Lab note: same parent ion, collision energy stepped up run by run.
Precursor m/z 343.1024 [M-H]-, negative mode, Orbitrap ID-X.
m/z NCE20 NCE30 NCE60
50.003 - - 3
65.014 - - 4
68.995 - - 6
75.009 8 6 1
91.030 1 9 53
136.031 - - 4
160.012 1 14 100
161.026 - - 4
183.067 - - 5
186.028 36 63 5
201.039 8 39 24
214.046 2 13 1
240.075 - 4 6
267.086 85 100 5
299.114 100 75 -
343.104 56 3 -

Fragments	299.114 C13H14F3N4O-; 267.086 C12H10F3N4-; 201.039 C7H4F3N4-; 186.028 C7H3F3N3-
Formula	C14H15F3N4O3
Smiles	COCC1(C(=O)O)CCN(c2nccn3nc(C(F)(F)F)cc23)C1
